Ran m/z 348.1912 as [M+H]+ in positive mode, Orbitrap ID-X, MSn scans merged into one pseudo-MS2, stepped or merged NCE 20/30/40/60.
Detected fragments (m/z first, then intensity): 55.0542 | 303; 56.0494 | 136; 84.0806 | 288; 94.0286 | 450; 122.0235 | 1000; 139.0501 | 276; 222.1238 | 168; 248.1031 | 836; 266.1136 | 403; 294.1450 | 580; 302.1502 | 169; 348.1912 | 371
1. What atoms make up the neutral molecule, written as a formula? C18H25N3O4
2. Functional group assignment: amide; carbamate; pyridine; piperidine
3. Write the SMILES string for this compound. C1(NC(=O)c2ccnc(OCC3CC3)c2)CCN(C(=O)OCC)CC1
